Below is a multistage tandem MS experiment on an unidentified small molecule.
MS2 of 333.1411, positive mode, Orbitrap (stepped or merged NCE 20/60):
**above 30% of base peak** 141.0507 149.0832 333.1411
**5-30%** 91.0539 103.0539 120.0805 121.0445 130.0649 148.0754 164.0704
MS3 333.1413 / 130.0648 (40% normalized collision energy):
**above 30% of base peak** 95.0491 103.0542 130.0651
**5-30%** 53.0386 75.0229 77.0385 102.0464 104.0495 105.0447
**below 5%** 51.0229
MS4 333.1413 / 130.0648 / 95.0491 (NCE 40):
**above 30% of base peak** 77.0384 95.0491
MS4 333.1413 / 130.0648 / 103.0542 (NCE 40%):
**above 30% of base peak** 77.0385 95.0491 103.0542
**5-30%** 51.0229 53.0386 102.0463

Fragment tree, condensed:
C18H19F2N2O2+, minus C9H11F2NO2 gives C9H8N+, minus CHN gives C8H7+
ADDUCT: [M+H]+
FORMULA: C18H18F2N2O2
SMILES: O=C(NCCc1cccc(F)c1F)c1cc(=O)[nH]c2c1CCCC2
